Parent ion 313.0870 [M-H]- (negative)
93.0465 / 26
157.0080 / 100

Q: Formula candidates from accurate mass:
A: C13H18N2O5S (+2.0 ppm), C12H21Cl2FN2O2 (-6.8 ppm), C12H19N4O2PS (-7.5 ppm), C10H20Cl2N4O3 (+9.6 ppm); 62 CHNOPSFCl formulas within 10 ppm
Q: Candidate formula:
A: C13H18N2O5S
Q: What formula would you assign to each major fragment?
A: 157.0080 C5H5N2O2S-
Q: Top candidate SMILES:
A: O=C(O)C(CNS(=O)(=O)c1cccnc1)C1CCOCC1
Q: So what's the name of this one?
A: 2-(oxan-4-yl)-3-(pyridine-3-sulfonamido)propanoic acid
Q: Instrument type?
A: Bruker timsTOF Pro 2
Q: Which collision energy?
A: 40 eV
Q: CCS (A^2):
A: 169.1
